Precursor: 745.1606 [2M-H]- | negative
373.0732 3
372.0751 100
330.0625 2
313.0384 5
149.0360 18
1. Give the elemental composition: C18H16ClN3O4
2. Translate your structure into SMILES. CC(=O)NC(CC(=O)Nc1ccc2oc(=O)[nH]c2c1)c1ccc(Cl)cc1
3. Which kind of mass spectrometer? Bruker timsTOF Pro 2
4. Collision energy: 20/40/60 eV combined
5. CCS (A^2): 273.3
